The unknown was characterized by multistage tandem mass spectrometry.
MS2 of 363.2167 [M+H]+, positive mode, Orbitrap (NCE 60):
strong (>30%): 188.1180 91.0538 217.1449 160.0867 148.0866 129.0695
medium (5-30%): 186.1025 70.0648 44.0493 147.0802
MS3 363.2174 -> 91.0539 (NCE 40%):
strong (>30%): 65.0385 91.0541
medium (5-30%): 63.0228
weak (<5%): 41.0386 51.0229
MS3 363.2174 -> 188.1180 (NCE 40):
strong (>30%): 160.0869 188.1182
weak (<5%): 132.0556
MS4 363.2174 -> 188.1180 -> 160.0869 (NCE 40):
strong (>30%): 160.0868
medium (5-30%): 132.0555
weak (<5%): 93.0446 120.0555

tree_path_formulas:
C22H27N4O+ -(C15H20N4O)-> C7H7+
C22H27N4O+ -(C11H13NO)-> C11H14N3+ -(C2H4)-> C9H10N3+
formula: C22H26N4O
name: 1-(3-{3-ETHYL-3H-IMIDAZO[4,5-B]PYRIDIN-2-YL}PYRROLIDIN-1-YL)-4-PHENYLBUTAN-1-ONE
smiles: CCn1c(C2CCN(C(=O)CCCc3ccccc3)C2)nc2cccnc21
